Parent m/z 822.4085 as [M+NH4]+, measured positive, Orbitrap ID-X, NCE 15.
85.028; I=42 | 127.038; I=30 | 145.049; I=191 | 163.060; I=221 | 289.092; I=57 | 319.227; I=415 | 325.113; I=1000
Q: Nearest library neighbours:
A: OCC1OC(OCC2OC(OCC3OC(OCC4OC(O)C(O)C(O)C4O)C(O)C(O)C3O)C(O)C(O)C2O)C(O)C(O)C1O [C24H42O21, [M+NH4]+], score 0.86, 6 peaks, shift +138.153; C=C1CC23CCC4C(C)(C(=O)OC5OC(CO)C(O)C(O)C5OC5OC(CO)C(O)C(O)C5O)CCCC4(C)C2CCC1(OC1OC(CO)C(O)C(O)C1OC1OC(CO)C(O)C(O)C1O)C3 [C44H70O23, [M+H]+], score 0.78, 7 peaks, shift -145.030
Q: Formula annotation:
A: C38H60O18
Q: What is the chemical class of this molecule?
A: Prenol lipids
Q: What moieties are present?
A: carboxylic acid; alcohol; glycoside
Q: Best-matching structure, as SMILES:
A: C=C1CC23CCC4C(C)(C(=O)O)CCCC4(C)C2CCC1(OC1OC(CO)C(O)C(OC2OC(CO)C(O)C(O)C2O)C1OC1OC(CO)C(O)C(O)C1O)C3
Q: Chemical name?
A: Rebaudioside B
